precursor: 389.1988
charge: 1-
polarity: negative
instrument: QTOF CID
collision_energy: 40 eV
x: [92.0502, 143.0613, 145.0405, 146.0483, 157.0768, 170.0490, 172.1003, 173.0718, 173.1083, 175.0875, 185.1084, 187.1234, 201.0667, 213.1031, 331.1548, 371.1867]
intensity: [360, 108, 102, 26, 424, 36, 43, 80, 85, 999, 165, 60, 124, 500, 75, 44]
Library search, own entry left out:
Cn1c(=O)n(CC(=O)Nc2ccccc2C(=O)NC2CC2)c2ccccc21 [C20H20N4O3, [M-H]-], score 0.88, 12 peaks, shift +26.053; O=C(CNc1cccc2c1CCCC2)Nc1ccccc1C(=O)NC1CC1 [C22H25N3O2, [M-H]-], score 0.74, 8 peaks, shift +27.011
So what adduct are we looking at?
[M-H]-
Which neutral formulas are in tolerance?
C18H29F3N4S (-1.1 ppm), C23H26N4O2 (+1.3 ppm), C13H27FN10OS (-3.4 ppm); 76 CHNOPSFCl formulas within 10 ppm
Which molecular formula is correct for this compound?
C23H26N4O2
What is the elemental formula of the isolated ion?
C23H25N4O2-
Key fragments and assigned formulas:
213.1031 C13H13N2O-, 185.1084 C12H13N2-, 175.0875 C10H11N2O-, 157.0768 C10H9N2-, 92.0502 C6H6N-
What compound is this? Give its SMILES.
CCCCc1nc2ccccc2n1CC(=O)Nc1ccccc1C(=O)NC1CC1
